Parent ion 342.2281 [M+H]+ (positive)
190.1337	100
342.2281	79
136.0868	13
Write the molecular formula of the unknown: C19H27N5O
Please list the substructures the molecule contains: pyrrolidine, pyrimidine
What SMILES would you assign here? CCc1cnc(N2CCC(COc3ccc(C(C)(C)C)nn3)C2)nc1
Putative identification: 2-(3-{[(6-tert-butylpyridazin-3-yl)oxy]methyl}pyrrolidin-1-yl)-5-ethylpyrimidine
MS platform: Orbitrap ID-X
Collision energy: 20% (normalized)
